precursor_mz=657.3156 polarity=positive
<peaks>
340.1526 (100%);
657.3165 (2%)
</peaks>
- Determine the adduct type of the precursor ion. [2M+Na]+
- Neutral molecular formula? C18H23NO4
- Assign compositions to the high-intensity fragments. 340.1526 C18H23NNaO4+
- MS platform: Bruker timsTOF Pro 2
- Collision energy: 20 eV
- Collision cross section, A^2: 243.0
